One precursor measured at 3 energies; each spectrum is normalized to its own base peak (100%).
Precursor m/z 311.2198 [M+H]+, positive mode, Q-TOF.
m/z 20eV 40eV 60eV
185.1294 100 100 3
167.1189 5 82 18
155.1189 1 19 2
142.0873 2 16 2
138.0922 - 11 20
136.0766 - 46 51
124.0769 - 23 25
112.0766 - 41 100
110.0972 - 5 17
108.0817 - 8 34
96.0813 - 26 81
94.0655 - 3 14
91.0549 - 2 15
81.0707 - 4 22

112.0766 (C6H10NO+) becomes the base peak at high energy, while 185.1294 (C9H17N2O2+) holds that role at low energy.
Formula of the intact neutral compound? C14H26N6O2. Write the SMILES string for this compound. N1(Cc2nnnn2C(C)(C)C)CCCC(O)(CC(=O)NC)C1.
